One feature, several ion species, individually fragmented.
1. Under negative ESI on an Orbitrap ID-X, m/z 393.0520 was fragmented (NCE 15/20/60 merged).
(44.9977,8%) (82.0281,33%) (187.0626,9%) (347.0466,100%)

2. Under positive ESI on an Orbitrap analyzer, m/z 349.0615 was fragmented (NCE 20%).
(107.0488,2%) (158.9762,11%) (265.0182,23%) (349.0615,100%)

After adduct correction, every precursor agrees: 348.0538 from 393.0520 as [M+HCOO]-; 348.0542 from 349.0615 as [M+H]+.
- Neutral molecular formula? C16H14Cl2N4O
- Which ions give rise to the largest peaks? from the [M+H]+ precursor, 265.0182 C14H11Cl2O+, 158.9762 C7H5Cl2+
- State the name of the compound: N-{3-[(2,4-dichlorobenzyl)oxy]benzyl}-1H-1,2,4-triazol-3-amine
- Structure, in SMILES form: Clc1ccc(COc2cccc(CNc3ncn[nH]3)c2)c(Cl)c1
